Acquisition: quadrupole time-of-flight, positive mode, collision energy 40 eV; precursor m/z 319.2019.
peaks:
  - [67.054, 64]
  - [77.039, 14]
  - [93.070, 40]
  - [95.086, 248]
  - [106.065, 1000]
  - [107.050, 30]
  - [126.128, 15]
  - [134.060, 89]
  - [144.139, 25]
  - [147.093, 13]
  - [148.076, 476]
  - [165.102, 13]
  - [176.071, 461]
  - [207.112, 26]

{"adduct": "[M+H]+", "neutral_mass": "318.1943", "fragments": "176.071 C10H10NO2+; 148.076 C9H10NO+; 106.065 C7H8N+", "formula": "C18H26N2O3", "rdbe": "7", "name": "2-(4-acetamidophenyl)-N-[4-(hydroxymethyl)cyclohexyl]-N-methylacetamide", "smiles": "CC(=O)Nc1ccc(CC(=O)N(C)C2CCC(CO)CC2)cc1"}
